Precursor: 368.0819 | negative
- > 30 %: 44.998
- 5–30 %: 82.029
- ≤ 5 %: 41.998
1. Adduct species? [M+HCOO]-
2. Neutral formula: C15H15ClFN3O2
3. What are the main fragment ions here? 82.029 C4H4NO-
4. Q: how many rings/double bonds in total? 9
5. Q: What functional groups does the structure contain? urea; benzene ring; aryl fluoride; aryl chloride
6. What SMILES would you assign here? Cc1cc(CNC(=O)NC2CC2c2ccc(Cl)c(F)c2)no1
7. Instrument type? Orbitrap ID-X
8. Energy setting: 60% (normalized)
